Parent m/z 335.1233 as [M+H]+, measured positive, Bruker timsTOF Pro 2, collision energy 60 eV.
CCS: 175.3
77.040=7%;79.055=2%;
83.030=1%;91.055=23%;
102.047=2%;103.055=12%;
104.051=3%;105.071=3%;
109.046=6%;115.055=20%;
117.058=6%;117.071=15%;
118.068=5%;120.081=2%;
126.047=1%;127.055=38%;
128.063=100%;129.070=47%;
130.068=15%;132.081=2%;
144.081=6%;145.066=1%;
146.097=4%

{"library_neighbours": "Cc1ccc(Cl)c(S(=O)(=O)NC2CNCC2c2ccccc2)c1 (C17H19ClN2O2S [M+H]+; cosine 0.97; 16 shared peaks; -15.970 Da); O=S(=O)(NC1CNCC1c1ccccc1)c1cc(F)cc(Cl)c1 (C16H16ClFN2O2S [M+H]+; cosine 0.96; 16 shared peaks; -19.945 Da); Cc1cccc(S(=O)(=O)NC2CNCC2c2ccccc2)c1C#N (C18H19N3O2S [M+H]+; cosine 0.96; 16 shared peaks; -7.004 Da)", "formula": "C17H19FN2O2S", "diagnostic_ions": "109.046 = fluorobenzyl", "groups": "secondary amine; sulfonamide; benzene ring; pyrrolidine; aryl fluoride", "smiles": "Cc1cccc(S(=O)(=O)NC2CNCC2c2ccccc2)c1F"}
